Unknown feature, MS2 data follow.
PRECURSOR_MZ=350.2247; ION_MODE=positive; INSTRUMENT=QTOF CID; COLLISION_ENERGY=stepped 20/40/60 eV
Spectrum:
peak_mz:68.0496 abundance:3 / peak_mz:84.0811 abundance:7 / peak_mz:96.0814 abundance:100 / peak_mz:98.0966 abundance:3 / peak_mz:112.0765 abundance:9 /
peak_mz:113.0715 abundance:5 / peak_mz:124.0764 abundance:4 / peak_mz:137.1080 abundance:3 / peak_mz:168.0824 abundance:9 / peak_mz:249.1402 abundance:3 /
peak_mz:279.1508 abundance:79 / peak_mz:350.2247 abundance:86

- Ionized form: [M+H]+
- Calculate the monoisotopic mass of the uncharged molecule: 349.2166
- What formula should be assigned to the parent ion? C19H29FN3O2+
- Main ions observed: 279.1508 C15H20FN2O2+, 112.0765 C6H10NO+, 96.0814 C6H10N+
- m/z 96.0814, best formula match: C6H10N+
- Neutral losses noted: C4H9N (pyrrolidine) to 279.1508
- List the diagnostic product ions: 84.0811 = tetrahydropyridinium (piperidine type)
- MolecularFormula: C19H28FN3O2
- Sum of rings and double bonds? 7
- Functional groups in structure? amide, tertiary amine, benzene ring, piperidine, pyrrolidine, aryl fluoride
- Elucidated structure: c1c(F)cccc1OCCNC(=O)CN1CCCC(N2CCCC2)C1
- What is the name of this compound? N-[2-(3-fluorophenoxy)ethyl]-2-[3-(pyrrolidin-1-yl)piperidin-1-yl]acetamide
